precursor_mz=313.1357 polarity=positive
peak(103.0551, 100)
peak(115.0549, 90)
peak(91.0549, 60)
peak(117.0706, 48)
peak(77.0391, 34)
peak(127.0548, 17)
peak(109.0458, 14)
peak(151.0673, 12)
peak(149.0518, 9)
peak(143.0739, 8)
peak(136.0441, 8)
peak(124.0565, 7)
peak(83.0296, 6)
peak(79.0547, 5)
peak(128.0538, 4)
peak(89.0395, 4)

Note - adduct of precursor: [M+H]+
Formulas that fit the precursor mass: C12H23Cl2FN4 (+0.1 ppm), C10H19ClF2N6O (+2.3 ppm), C12H25ClN2O3S (+3.1 ppm), C18H17FN2O2 (+3.3 ppm), C10H18F6N2O2 (+3.8 ppm); 42 CHNOPSFCl formulas within 10 ppm
Elemental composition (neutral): C18H17FN2O2
Annotated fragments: 151.0673 C8H8FN2+; 149.0518 C8H6FN2+; 136.0441 C7H5FN2+; 109.0458 C7H6F+; 79.0547 C6H7+; 77.0391 C6H5+
Key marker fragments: 109.0458 = fluorobenzyl, 77.0391 = phenyl
Which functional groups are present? alcohol, benzene ring, aryl fluoride
2D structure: Cc1ccc(-c2noc(CC(O)Cc3ccccc3)n2)c(F)c1
Which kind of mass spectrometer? Bruker timsTOF Pro 2
CE: 60 eV
Collision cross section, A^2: 166.5
